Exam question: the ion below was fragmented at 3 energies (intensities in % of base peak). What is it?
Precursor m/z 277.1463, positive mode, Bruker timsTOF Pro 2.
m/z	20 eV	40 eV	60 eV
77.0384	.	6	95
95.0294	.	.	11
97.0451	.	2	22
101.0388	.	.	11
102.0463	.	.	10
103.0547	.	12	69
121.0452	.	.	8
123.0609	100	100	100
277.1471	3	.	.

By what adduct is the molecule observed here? [M+H]+. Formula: C14H17FN4O. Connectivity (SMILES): CCCc1nc(C(N)=O)nn1Cc1ccc(F)cc1C.
